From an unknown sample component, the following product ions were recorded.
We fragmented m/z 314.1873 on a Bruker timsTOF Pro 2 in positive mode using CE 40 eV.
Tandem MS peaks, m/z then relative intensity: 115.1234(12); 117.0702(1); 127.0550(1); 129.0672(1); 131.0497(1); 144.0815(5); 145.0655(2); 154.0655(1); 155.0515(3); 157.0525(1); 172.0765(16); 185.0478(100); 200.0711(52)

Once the [M+H]+ adduct is accounted for, M = 314.1873 - 1.0073 = 313.1800 Da.
Within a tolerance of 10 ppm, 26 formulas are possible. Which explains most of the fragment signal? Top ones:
C18H23N3O2 +3.2 ppm, 98%
C10H27N5O4S +5.3 ppm, 92%
C13H24ClN7 +5.9 ppm, 93%
Consensus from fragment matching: C18H23N3O2 (+3.2 ppm error, RDBE 9).
What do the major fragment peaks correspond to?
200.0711 C12H10NO2+, loss of C6H14N2
185.0478 C11H7NO2+, loss of C7H17N2
172.0765 C11H10NO+, loss of C7H14N2O
144.0815 C10H10N+, loss of C8H14N2O2
115.1234 C6H15N2+, loss of C12H9NO2
The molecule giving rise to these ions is COc1ccccc1-c1c[nH]cc1C(=O)N1CCN(C)CC1C (C18H23N3O2).
